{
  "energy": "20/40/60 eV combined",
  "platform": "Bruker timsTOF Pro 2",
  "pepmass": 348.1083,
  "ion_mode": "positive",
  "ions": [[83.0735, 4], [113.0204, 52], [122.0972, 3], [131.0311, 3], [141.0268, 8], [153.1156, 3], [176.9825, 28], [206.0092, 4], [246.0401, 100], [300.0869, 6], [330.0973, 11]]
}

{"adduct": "[M+H]+", "neutral_mass": "347.1003", "precursor_ion": "C15H20F2NO4S+", "fragments": "330.0973 C15H18F2NO3S+, 300.0869 C14H16F2NO2S+, 246.0401 C10H10F2NO2S+, 176.9825 C6H3F2O2S+, 113.0204 C6H3F2+", "neutral_losses": "H2O (water) to 330.0973", "formula": "C15H19F2NO4S", "rdbe": "6", "groups": "alcohol, sulfonamide, benzene ring, pyrrolidine, aryl fluoride", "smiles": "O=S(=O)(c1cc(F)cc(F)c1)N1CCCC1C1COCCC1O"}
